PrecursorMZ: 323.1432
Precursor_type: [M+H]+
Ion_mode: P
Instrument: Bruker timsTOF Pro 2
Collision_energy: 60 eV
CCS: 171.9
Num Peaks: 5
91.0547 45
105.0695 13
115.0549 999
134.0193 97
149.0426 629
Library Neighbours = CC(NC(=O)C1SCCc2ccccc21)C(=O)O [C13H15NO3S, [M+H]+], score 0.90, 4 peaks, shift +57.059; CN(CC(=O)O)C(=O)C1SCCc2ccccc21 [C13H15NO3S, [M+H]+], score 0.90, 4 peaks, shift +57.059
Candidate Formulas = C16H22N2O3S (+2.5 ppm), C13H20F6O2 (-2.6 ppm), C19H18F4 (+4.5 ppm); 45 CHNOPSFCl formulas within 10 ppm
Formula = C16H22N2O3S
Precursor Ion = C16H23N2O3S+
Diagnostic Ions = 91.0547 = benzyl/tropylium
Smiles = CN(C)CCN(CC(=O)O)C(=O)C1SCCc2ccccc21
